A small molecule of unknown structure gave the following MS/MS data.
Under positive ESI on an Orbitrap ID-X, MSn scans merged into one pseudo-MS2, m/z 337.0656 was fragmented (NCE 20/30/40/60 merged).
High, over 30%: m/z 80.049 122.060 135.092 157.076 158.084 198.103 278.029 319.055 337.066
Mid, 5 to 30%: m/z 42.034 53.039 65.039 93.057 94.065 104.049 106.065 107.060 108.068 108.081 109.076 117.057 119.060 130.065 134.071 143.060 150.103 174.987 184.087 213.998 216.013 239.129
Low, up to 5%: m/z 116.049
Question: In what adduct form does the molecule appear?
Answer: [M+H]+
Question: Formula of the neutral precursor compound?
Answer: C14H17BrN4O
Question: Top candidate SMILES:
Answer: Cc1nc(C)c(Br)c(N(C)CC(O)c2cccnc2)n1
